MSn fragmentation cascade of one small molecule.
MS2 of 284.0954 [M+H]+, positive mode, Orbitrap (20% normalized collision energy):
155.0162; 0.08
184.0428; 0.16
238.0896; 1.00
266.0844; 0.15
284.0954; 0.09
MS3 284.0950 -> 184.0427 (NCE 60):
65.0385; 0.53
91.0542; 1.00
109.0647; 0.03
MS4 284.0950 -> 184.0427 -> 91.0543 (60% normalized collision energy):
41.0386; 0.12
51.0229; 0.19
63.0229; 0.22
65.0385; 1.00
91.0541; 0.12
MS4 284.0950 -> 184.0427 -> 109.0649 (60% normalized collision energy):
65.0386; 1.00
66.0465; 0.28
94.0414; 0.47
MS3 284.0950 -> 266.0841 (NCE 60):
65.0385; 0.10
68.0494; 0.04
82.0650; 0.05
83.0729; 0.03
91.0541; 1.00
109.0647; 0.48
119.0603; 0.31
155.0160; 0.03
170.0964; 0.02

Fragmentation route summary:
C13H18NO4S+ -(C5H8O2)-> C8H10NO2S+ -(CH3NO2S)-> C7H7+
C13H18NO4S+ -(H2O)-> C13H16NO3S+
Formula: C13H17NO4S
Smiles: Cc1ccc(S(=O)(=O)N2CCCC(C(=O)O)C2)cc1
